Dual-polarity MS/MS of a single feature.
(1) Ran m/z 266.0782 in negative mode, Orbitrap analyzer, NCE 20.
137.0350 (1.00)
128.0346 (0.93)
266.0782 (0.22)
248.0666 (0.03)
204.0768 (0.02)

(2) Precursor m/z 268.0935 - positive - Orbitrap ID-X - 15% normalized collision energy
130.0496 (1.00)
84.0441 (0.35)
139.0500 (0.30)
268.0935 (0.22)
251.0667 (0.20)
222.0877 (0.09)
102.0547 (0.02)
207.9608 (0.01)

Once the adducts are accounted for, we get 267.0855 from 266.0782 as [M-H]-; 267.0862 from 268.0935 as [M+H]+.
FORMULA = C11H13N3O5
FRAGMENTS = from the [M+H]+ precursor, 251.0667 C11H11N2O5+, 222.0877 C10H12N3O3+, 139.0500 C6H7N2O2+, 130.0496 C5H8NO3+, 84.0441 C4H6NO+
CLASS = Amino acids, peptides, and analogues
SMILES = c1cc([N+](=O)[O-])ccc1NC(=O)CCC(N)C(=O)O
